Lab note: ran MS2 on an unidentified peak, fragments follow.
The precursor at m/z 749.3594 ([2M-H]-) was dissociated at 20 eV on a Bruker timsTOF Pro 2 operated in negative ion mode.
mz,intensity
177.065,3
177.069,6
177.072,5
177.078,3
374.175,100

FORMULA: C16H29N3O5S
RDBE: 4
SMILES: O1CCC(NC(=O)N2CCC(S(=O)(=O)NCC)C2)CC12CCOCC2
